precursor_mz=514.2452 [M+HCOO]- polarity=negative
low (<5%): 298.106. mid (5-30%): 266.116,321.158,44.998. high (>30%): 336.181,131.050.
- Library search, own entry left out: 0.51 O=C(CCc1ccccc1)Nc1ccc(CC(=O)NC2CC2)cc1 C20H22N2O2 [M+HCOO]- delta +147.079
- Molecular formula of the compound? C28H31N5O2
- State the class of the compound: Organoheterocyclic compounds > Pyrrolopyrimidines
- Best-matching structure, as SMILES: CC1(C)C(=O)N(C2CCc3c(O)cccc32)c2nc(Nc3cccc(CN4CCCC4)c3)ncc21
- MS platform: Orbitrap ID-X
- Energy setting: NCE 60
